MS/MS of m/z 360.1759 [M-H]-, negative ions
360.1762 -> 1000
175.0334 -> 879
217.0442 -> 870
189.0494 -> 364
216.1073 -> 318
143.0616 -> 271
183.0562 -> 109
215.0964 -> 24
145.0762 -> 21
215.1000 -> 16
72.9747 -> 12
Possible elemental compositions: C14H30F3N3S2 (-0.4 ppm), C19H27N3O2S (+2.2 ppm), C14H28ClN7S (+4.5 ppm), C14H27F4N3OS (+5.8 ppm), C20H28NO3P (+6.9 ppm); 55 CHNOPSFCl formulas within 10 ppm
State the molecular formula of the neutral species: C19H27N3O2S
Proposed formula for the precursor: C19H26N3O2S-
Assigned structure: c1ccc2nc(C(C)SCC(=O)N(CCO)C3CCCCC3)[nH]c2c1
Instrument: Bruker timsTOF Pro 2
Collision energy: 20 eV
CCS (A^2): 185.7
